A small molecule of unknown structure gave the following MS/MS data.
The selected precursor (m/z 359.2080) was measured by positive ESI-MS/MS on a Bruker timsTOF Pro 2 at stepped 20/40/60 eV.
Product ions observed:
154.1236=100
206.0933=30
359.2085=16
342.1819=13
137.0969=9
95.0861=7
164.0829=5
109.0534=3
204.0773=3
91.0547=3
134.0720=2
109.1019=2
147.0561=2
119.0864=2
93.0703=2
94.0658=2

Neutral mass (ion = [M+H]+): 359.2080 - 1.0073 = 358.2007 Da.
44 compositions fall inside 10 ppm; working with C19H26N4O3 (+0.7 ppm; RDBE 9).
Fragment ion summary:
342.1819 C19H24N3O3+, loss of ammonia (H3N)
206.0933 C10H12N3O2+, loss of C9H15NO
154.1236 C9H16NO+, loss of C10H11N3O2
137.0969 C9H13O+, loss of C10H14N4O2
95.0861 C7H11+, loss of C12H16N4O3
Substructure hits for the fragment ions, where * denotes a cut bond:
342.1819 *CC1(CC(=O)Nc2ccc(OCc3noc(C)n3)cc2)CCCCC1
206.0933 *Nc1ccc(OCc2noc(C)n2)cc1
154.1236 *C(=O)CC1(CN)CCCCC1
137.0969 *CC1(CC(*)=O)CCCCC1
Compound: 2-[1-(aminomethyl)cyclohexyl]-N-{4-[(5-methyl-1,2,4-oxadiazol-3-yl)methoxy]phenyl}acetamide. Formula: C19H26N4O3. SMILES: C1CCCCC1(CN)CC(=O)Nc1ccc(OCc2noc(C)n2)cc1.
